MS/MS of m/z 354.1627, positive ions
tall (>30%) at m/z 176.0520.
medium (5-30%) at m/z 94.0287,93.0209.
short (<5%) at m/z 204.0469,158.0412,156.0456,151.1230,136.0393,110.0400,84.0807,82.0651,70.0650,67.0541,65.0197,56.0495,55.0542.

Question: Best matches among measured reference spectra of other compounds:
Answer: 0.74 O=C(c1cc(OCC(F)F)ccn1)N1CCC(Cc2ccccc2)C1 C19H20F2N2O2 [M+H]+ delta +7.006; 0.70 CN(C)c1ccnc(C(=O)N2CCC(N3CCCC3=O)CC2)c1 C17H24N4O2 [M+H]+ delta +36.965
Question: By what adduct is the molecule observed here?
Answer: [M+H]+
Question: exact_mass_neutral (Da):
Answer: 353.1551
Question: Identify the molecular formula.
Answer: C17H21F2N3O3
Question: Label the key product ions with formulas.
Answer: 94.0287 C5H4NO+, 93.0209 C5H3NO+, 65.0197 C2H3F2+
Question: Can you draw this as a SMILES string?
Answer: C(F)(F)COc1cccc(C(=O)N2CCCC(C(=O)NC3CC3)C2)n1
Question: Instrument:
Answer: Orbitrap ID-X
Question: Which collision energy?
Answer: NCE 60%
